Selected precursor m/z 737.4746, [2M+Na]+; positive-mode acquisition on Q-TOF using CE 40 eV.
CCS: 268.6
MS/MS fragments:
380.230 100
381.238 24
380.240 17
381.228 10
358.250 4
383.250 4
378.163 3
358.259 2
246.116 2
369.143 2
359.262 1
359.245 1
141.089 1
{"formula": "C21H31N3O2", "smiles": "Cc1ccc(NC2COC3(CCC3)C2)cc1NC(=O)CN1CCCCC1"}
